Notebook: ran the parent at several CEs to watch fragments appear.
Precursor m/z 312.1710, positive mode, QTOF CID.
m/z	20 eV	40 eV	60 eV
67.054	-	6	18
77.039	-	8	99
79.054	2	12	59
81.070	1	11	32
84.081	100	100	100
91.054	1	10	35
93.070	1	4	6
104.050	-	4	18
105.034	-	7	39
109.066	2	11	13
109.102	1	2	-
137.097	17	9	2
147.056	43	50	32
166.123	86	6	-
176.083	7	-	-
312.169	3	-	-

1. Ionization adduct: [M+H]+
2. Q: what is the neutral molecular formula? C18H21N3O2
3. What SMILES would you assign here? C12OCCC1C(NCc1nnc(-c3ccccc3)o1)C21CCC1
